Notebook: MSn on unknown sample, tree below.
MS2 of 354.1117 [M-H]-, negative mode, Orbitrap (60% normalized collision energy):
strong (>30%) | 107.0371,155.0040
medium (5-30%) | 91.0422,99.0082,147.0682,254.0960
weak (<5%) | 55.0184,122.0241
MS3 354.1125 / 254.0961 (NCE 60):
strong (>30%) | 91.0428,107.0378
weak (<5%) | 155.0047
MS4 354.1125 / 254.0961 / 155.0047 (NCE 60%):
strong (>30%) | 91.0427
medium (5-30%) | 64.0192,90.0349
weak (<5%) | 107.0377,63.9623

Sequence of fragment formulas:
C15H20N3O5S-, minus C4H4O3 gives C11H16N3O2S-, minus C5H11N2 gives C6H5NO2S-
FORMULA: C15H21N3O5S
SMILES: CN1CCN(S(=O)(=O)c2ccc(NC(=O)CCC(=O)O)cc2)CC1
NAME: 4-{4-[(4-methyl-1-piperazinyl)sulfonyl]anilino}-4-oxobutanoic acid
